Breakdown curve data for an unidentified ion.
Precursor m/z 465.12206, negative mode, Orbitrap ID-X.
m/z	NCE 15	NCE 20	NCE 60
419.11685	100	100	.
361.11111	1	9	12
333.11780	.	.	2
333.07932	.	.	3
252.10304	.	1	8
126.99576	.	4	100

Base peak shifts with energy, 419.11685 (C24H20ClN2O3-) first, then 126.99576 (C6H4ClO-) at the top of the ramp.
Which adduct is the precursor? [M+HCOO]-. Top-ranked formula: C24H21ClN2O3. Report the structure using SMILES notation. c1(NC(=O)COc2ccc(Cl)cc2)ccc2c(c1)N(C(=O)c1ccccc1)CCC2.
